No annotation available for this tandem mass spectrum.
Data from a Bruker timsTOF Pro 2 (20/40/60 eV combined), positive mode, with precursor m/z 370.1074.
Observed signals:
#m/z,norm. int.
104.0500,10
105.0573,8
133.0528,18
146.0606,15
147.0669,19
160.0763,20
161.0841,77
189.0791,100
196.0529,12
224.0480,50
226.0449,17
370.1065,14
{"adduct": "[M+H]+", "neutral_mass": "369.0993", "precursor_ion": "C18H17ClN5O2+", "fragments": "224.0480 C11H11ClNO2+, 196.0529 C10H11ClNO+, 160.0763 C10H10NO+, 147.0669 C7H7N4+, 146.0606 C9H8NO+", "formula": "C18H16ClN5O2", "rdbe": "13", "groups": "amide, benzene ring, aryl chloride", "smiles": "CC(C(=O)N1CCOc2c(Cl)cccc21)n1nnc(-c2ccccc2)n1"}
